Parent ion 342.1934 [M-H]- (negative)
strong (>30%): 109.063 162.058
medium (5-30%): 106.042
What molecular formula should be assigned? C18H25N5O2
Elucidated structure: CCc1nc(CN2CCN(C(=O)c3ccc(C)c(OC)c3)CC2)n[nH]1
MS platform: Bruker timsTOF Pro 2
Which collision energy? 60 eV
Collision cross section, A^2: 215.3
